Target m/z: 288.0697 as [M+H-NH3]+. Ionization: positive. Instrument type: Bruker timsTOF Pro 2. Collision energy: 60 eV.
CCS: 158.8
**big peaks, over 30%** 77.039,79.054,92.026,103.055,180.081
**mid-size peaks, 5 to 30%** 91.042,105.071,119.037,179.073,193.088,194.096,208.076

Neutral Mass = 304.0882
Fragments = 105.071 C8H9+; 103.055 C8H7+; 91.042 C6H5N+; 79.054 C6H7+; 77.039 C6H5+
Formula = C15H16N2O3S
Smiles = c1(C(N)=O)ccccc1NS(=O)(=O)c1cc(C)ccc1C
Name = 2-(2,5-dimethylbenzenesulfonamido)benzamide
